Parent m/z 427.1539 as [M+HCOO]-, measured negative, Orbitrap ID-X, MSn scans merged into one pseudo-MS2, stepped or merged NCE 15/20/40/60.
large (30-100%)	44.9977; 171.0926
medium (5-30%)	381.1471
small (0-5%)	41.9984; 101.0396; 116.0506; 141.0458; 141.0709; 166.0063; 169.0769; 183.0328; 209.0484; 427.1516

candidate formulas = C21H23ClN4O (-0.9 ppm), C12H27N6O4PS (+1.3 ppm), C18H26N2O5S (-1.4 ppm), C10H25ClF2N6O5 (+3.7 ppm), C11H23F5N6OS (-4.5 ppm); 52 CHNOPSFCl formulas within 5 ppm
formula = C21H23ClN4O
fragments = 381.1471 C21H22ClN4O-, 209.0484 C10H10ClN2O-, 171.0926 C11H11N2-, 169.0769 C11H9N2-, 41.9984 CNO-
neutral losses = CH2O2 (formic acid from the adduct) to 381.1471
smiles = Cc1nn(CCNC(=O)NCc2ccc(Cl)cc2)c(C)c1-c1ccccc1
